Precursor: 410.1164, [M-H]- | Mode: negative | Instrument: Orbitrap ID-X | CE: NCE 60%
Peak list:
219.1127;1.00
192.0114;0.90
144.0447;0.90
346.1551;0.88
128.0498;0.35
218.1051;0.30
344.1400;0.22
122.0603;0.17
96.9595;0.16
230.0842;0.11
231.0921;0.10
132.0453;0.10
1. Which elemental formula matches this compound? C21H21N3O4S
2. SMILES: n1cccc2cccc(S(=O)(=O)Nc3ccc(CC(=O)N4CCOCC4)cc3)c12
